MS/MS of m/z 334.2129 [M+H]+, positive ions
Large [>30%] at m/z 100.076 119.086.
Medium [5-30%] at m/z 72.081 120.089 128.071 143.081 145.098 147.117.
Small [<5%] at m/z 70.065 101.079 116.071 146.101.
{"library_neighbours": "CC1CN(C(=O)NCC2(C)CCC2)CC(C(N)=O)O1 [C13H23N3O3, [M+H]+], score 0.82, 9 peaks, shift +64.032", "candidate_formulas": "C18H27N3O3 (+1.1 ppm), C14H23N9O (+9.2 ppm), C13H25F2N7O (-9.7 ppm); 17 CHNOPSFCl formulas within 10 ppm", "formula": "C18H27N3O3", "fragments": "145.098 C6H13N2O2+, 119.086 C9H11+, 100.076 C5H10NO+", "smiles": "c1(C)cc(C)cc(CC(C)NC(=O)N2CC(C)OC(C(N)=O)C2)c1", "instrument": "Bruker timsTOF Pro 2", "collision_energy": "40 eV", "ccs": "175.4"}
